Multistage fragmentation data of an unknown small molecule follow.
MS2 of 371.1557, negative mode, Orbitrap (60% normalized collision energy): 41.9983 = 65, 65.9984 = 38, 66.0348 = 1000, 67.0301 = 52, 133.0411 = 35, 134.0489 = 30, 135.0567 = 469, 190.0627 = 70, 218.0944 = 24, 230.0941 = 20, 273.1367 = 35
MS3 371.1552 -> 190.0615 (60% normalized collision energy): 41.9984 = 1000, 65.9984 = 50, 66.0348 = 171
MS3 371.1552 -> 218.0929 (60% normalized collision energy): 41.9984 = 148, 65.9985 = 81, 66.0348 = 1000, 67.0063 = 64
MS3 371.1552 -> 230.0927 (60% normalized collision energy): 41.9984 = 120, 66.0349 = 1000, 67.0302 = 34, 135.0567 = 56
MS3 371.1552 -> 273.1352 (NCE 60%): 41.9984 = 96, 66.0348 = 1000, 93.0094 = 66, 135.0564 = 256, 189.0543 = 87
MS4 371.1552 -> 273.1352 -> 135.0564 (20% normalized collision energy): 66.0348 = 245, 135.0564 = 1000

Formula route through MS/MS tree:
C19H23N4O2S- -(C10H15NS)-> C9H8N3O2-
C19H23N4O2S- -(C8H11NS)-> C11H12N3O2-
C19H23N4O2S- -(C7H11NS)-> C12H12N3O2-
C19H23N4O2S- -(C5H6S)-> C14H17N4O2- -(C7H10N2O)-> C7H7N2O-
- Ionized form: [M-H]-
- What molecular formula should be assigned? C19H24N4O2S
- Please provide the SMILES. O=C(NCC1CCN(Cc2cccs2)CC1)c1cc(=O)[nH]c(C2CC2)n1
